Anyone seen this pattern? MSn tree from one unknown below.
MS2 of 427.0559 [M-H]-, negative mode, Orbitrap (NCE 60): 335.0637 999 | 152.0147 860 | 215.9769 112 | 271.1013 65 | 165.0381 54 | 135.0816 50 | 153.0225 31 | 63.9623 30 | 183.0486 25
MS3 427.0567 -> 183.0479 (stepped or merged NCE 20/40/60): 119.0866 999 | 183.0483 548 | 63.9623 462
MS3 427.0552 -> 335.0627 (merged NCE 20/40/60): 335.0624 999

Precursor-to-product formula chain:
C18H20ClN2O4S2- -(C9H9ClN2O2S)-> C9H11O2S-
C18H20ClN2O4S2- -(C2H4O2S)-> C16H16ClN2O2S-
- What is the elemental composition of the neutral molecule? C18H21ClN2O4S2
- In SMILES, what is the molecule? Cc1cc(C)c(S(=O)(=O)Nc2ccc(Cl)c(N3CCCS3(=O)=O)c2)c(C)c1
